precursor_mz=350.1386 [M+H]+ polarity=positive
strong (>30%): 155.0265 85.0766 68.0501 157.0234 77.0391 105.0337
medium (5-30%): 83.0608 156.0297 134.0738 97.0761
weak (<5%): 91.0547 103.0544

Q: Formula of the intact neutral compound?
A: C16H20ClN5O2
Q: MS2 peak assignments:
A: 155.0265 C8H8ClO+, 85.0766 C4H9N2+, 68.0501 C4H6N+
Q: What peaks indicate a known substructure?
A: 91.0547 = benzyl/tropylium, 77.0391 = phenyl
Q: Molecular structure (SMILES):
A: COc1ccc(CCC(=O)N2CC(N)C(n3ccnn3)C2)cc1Cl
Q: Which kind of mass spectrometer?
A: Bruker timsTOF Pro 2
Q: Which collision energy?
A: 60 eV
Q: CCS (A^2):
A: 171.2
